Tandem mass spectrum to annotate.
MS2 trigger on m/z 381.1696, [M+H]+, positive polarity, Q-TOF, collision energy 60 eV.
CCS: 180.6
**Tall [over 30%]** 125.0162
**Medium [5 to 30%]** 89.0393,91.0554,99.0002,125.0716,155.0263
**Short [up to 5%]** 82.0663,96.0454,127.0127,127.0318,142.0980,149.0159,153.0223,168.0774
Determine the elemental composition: C18H25ClN4O3. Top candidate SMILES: COc1ccc(Cl)cc1CNC(=O)N1CCC2C(C1)NC(=O)N2C(C)C.
